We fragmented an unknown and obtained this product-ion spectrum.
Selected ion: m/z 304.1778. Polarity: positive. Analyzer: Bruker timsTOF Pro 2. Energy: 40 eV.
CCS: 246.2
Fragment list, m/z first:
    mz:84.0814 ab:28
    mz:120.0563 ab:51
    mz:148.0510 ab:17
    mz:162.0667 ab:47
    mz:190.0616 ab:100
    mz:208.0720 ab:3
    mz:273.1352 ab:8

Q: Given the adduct [M+H]+, what is the neutral mass? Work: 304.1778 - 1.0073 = 303.1705 Da.
Formula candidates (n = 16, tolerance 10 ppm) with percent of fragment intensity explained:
C10H24F3N5S +0.2 ppm, 54%
C15H21N5O2 +3.3 ppm, 99%
C10H22ClN9 +6.1 ppm, 79%
C10H21F4N5O +7.6 ppm, 74%
Result: C15H21N5O2 explains the most MS/MS signal at +3.3 ppm, RDBE 8.
Interpretation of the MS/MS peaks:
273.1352 C14H17N4O2+, loss of methylamine (CH5N)
190.0616 C9H8N3O2+, loss of C6H14N2
162.0667 C8H8N3O+, loss of C7H14N2O
148.0510 C7H6N3O+, loss of C8H16N2O
120.0563 C6H6N3+, loss of C9H16N2O2
84.0814 C5H10N+, loss of C10H12N4O2; tetrahydropyridinium (piperidine type)
Putative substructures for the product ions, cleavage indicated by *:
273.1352 *C1CCCN(C(=O)c2nc(-c3cnn(C)c3)oc2C)C1
190.0616 *C(=O)c1nc(-c2cnn(C)c2)oc1C
162.0667 *c1nc(-c2cnn(C)c2)oc1C
Solution: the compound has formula C15H21N5O2 and SMILES CNC1CCCN(C(=O)c2nc(-c3cnn(C)c3)oc2C)C1.
